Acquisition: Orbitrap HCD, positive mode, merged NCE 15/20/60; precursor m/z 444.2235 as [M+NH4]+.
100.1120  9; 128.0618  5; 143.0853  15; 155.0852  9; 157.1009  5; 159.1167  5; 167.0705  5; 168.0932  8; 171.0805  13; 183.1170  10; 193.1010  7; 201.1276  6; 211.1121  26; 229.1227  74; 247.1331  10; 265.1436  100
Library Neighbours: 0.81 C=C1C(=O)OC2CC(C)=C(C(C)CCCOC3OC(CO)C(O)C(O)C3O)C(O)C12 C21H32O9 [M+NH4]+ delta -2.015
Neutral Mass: 426.1890
Formula: C21H30O9
Class: Terpene lactones
Smiles: C=C1C(=O)OC2C1CCC(C)(O)C1CC(OC3OC(CO)C(O)C(O)C3O)C(=C)C21
